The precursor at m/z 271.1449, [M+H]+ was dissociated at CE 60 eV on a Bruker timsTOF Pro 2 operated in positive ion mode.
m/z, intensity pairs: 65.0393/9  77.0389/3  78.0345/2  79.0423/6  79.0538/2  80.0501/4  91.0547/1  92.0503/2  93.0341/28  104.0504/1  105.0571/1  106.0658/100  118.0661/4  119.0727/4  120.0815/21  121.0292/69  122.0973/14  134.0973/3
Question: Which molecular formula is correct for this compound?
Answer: C16H18N2O2
Question: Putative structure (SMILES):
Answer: CC(C)(CNC(=O)c1ccccc1O)c1ccncc1
Question: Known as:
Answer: 2-hydroxy-N-[2-methyl-2-(pyridin-4-yl)propyl]benzamide
